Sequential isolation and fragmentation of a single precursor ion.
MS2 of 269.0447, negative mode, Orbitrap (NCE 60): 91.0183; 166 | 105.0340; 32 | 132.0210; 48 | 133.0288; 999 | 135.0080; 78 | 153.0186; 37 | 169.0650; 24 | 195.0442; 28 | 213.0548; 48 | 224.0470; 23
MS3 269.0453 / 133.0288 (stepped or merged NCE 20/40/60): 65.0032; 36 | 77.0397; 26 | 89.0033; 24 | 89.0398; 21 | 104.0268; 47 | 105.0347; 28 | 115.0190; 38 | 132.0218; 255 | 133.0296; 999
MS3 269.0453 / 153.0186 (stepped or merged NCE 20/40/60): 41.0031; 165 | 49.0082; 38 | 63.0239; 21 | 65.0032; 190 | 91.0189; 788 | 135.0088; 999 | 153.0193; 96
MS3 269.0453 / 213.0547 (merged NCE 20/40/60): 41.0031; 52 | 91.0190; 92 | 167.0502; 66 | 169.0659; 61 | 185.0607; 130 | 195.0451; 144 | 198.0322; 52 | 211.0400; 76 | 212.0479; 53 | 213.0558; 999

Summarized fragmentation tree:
C15H9O5-, minus C7H4O3 gives C8H5O2-
C15H9O5-, minus C2O2 gives C13H9O3-
adduct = [M-H]-
formula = C15H10O5
class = Aurone flavonoids
name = Sulfuretin
smiles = O=C1C(=Cc2ccc(O)c(O)c2)Oc2cc(O)ccc21
